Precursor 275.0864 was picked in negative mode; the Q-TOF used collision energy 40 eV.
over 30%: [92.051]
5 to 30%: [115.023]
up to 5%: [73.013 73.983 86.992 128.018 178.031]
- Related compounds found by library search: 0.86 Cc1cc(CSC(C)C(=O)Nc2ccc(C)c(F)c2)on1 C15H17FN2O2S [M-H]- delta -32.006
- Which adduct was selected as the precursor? [M-H]-
- Neutral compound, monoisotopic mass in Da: 276.0932
- What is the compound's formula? C14H16N2O2S
- Precursor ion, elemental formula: C14H15N2O2S-
- Annotate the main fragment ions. 92.051 C6H6N-
- Which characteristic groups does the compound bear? amide; thioether; benzene ring
- Output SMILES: Cc1cc(CSC(C)C(=O)Nc2ccccc2)on1
